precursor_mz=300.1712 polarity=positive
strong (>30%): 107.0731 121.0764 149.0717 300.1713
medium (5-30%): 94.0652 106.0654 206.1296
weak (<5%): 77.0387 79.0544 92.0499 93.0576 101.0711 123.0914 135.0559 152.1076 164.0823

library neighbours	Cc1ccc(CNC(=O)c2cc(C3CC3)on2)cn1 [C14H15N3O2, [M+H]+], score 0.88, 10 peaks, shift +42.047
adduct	[M+H]+
formula	C17H21N3O2
precursor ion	C17H22N3O2+
diagnostic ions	77.0387 = phenyl
smiles	Cc1ccc(CNC(=O)NCC(C)Oc2ccccc2)cn1
instrument	Bruker timsTOF Pro 2
collision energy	20/40/60 eV combined
ccs	164.7
